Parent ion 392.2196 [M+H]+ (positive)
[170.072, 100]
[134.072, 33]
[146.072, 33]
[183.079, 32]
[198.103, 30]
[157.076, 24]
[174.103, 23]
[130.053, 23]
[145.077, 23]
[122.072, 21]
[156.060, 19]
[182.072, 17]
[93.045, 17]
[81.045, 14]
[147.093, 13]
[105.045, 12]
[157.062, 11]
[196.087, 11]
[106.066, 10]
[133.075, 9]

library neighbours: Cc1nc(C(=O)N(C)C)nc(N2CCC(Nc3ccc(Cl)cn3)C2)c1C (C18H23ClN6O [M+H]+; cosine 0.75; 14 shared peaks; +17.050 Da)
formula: C21H25N7O
groups: amide; pyridine; pyrrolidine; pyrimidine
smiles: c1(NC2CCN(c3nc(C(=O)N(C)C)nc(C)c3C)C2)ccnc2cccnc12
instrument: Bruker timsTOF Pro 2
collision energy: 60 eV
ccs: 189.8
